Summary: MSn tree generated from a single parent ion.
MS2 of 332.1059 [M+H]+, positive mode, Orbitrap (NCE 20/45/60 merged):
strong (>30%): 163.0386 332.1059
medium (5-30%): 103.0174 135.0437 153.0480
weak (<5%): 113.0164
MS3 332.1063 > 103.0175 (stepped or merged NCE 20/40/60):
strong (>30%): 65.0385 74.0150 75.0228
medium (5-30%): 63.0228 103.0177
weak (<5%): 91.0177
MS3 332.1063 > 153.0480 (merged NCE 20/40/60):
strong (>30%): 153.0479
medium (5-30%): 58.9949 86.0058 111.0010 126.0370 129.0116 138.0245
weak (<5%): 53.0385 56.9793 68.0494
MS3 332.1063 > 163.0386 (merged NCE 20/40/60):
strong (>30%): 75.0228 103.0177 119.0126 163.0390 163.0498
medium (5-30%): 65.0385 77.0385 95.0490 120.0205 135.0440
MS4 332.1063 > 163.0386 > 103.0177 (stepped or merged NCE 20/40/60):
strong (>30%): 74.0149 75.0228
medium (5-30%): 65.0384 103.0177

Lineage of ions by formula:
C16H18N3O3S+ -(C9H15N3O2S)-> C7H3O+
C16H18N3O3S+ -(C9H9NO3)-> C7H9N2S+
C16H18N3O3S+ -(C7H11N3S)-> C9H7O3+ -(C2H4O2)-> C7H3O+
Based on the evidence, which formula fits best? C16H17N3O3S
Give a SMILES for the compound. COC(=O)c1ccc(C(=O)NC2CCN(c3nccs3)C2)cc1
